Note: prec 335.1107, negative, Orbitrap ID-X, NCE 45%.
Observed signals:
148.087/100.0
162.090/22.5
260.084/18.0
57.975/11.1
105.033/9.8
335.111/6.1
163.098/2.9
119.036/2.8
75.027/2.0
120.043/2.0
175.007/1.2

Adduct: [M-H]-
Formula: C14H20N6S2
Groups: thioether, pyrazole
Smiles: CC(C)Cc1cc(-c2nn3c(CSC(C)C)nnc3s2)n[nH]1
